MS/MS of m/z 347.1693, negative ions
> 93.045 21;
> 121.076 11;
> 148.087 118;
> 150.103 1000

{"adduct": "[M-H]-", "formula": "C18H22F2N4O", "groups": "urea, benzene ring, piperidine, pyrazole, aryl fluoride", "name": "N-[2-(2,4-difluorophenyl)propyl]-4-(1H-pyrazol-5-yl)piperidine-1-carboxamide", "smiles": "CC(CNC(=O)N1CCC(c2ccn[nH]2)CC1)c1ccc(F)cc1F", "instrument": "Bruker timsTOF Pro 2", "collision_energy": "40 eV", "ccs": "177.3"}
